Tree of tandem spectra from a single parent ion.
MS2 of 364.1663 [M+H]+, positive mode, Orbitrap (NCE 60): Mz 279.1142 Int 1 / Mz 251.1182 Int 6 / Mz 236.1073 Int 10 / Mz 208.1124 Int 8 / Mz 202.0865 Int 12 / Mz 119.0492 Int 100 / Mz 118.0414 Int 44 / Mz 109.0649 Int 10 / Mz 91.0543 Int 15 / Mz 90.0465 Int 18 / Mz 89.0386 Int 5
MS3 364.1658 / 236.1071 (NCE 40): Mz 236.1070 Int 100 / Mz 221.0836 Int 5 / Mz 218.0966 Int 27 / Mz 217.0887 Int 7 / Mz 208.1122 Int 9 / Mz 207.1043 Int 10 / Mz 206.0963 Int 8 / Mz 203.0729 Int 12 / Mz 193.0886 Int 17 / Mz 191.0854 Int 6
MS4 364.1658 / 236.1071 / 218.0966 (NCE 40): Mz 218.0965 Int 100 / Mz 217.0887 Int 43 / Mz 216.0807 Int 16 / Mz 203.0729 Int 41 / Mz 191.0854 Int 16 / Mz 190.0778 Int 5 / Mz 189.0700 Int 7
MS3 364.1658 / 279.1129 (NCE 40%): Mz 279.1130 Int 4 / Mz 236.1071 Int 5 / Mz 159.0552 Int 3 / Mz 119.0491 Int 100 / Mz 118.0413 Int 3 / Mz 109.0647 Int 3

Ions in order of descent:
C21H22N3O3+, minus C5H8N2O2 gives C16H14NO+, minus H2O gives C16H12N+
C21H22N3O3+, minus C4H7NO gives C17H15N2O2+
What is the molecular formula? C21H21N3O3. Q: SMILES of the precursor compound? O=C(Nc1ccc2c(c1)C(=O)NCC2)c1ccc(CN2CCCC2=O)cc1.
